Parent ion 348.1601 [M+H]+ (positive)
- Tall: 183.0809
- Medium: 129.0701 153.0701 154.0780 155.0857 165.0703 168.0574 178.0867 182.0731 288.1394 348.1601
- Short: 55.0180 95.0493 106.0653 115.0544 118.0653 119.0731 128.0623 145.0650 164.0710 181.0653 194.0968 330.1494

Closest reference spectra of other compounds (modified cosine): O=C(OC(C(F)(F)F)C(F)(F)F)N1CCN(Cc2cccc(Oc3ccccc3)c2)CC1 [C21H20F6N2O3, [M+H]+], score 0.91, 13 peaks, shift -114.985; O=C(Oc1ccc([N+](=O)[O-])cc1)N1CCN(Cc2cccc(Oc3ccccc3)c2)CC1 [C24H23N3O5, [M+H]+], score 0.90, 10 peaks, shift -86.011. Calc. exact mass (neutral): 347.1521. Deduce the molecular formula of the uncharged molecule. C22H21NO3. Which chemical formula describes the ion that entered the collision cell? C22H22NO3+. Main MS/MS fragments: 288.1394 C20H18NO+; 183.0809 C13H11O+; 168.0574 C12H8O+; 165.0703 C13H9+; 155.0857 C12H11+. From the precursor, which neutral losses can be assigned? C2H4O2 (acetic acid) to 288.1394. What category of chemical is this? Benzene and substituted derivatives / Phenylmethylamines. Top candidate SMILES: c1c(CNc2ccc(CCC(=O)O)cc2)cccc1Oc1ccccc1. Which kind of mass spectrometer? Orbitrap ID-X. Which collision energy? NCE 15/20/60 merged.
